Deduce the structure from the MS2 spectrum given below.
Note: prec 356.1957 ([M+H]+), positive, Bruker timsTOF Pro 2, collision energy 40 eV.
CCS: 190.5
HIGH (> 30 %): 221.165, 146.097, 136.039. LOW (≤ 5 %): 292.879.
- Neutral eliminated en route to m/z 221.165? C7H5NO2
- Deduce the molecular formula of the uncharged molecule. C20H25N3O3
- Structural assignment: O1CCN(C)C(c2ccccc2)C1CN(C)C(=O)c1ccc(C)[nH]c1=O
- Compound: N,6-dimethyl-N-{[(2S,3S)-4-methyl-3-phenylmorpholin-2-yl]methyl}-2-oxo-1,2-dihydropyridine-3-carboxamide
